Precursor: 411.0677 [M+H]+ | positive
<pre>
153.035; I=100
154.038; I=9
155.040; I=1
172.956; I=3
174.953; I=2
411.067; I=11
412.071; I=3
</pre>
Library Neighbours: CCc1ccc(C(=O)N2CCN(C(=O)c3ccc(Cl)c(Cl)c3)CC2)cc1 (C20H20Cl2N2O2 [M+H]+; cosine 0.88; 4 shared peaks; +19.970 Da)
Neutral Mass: 410.0600
Formula: C19H17Cl2FN2O3
Rdbe: 11
Smiles: COc1ccc(F)cc1C(=O)N1CCN(C(=O)c2ccc(Cl)cc2Cl)CC1
Instrument: Bruker timsTOF Pro 2
Collision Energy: 20 eV
Ccs: 195.7
